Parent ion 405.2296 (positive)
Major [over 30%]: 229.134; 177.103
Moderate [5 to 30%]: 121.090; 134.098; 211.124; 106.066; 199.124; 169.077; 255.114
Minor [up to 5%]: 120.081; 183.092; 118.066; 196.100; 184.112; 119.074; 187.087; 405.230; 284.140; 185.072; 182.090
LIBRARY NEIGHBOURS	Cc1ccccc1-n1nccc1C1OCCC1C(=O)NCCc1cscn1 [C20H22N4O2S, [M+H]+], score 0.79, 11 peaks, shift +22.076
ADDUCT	[M+H]+
FORMULA	C24H28N4O2
SMILES	Cc1ccccc1-n1nccc1C1OCCC1C(=O)NCC(C)(C)c1ccncc1
INSTRUMENT	Bruker timsTOF Pro 2
COLLISION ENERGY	40 eV
CCS	191.5
